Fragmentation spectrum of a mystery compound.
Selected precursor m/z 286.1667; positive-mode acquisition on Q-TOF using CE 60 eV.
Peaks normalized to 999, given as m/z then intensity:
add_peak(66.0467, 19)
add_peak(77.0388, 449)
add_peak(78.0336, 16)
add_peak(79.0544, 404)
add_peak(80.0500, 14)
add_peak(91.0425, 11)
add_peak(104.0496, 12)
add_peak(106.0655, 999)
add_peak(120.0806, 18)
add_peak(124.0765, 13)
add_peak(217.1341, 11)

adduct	[M+H]+
neutral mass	285.1590
precursor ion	C15H20N5O+
fragments	106.0655 C7H8N+; 77.0388 C6H5+
formula	C15H19N5O
rdbe	9
groups	amide, pyridine, pyrrolidine
smiles	CCc1ccnc(C(=O)N2CCCC2Cn2ccnn2)c1
name	4-ethyl-2-[(2S)-2-[(1H-1,2,3-triazol-1-yl)methyl]pyrrolidine-1-carbonyl]pyridine
